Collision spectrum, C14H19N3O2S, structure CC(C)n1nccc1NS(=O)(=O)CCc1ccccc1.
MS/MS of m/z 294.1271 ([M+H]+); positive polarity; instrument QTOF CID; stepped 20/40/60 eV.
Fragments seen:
Minor: 83.048, 84.056 [C3H6N3+], 96.056 | Moderate: 77.039 [C6H5+], 79.055 [C6H7+], 103.055 [C8H7+], 130.007 [C3H4N3OS+], 188.119, 294.128 [C14H20N3O2S+] | Major: 105.070 [C8H9+], 252.081 [C11H14N3O2S+]
